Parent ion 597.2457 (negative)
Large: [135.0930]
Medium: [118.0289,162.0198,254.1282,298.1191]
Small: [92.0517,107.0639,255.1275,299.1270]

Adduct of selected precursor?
[2M-H]-
Neutral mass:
299.1270
Based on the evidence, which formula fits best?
C16H17N3O3
Annotate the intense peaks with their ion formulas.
298.1191 C16H16N3O3-; 254.1282 C15H16N3O-; 162.0198 C8H4NO3-; 135.0930 C8H11N2-; 118.0289 C7H4NO-
Does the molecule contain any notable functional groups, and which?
carboxylic acid; amide; benzene ring; pyrimidine
Structural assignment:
Cc1ncc(C(=O)Nc2cccc(C(=O)O)c2)c(C(C)C)n1
MS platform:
Bruker timsTOF Pro 2
Collision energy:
60 eV
Collision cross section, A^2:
250.1
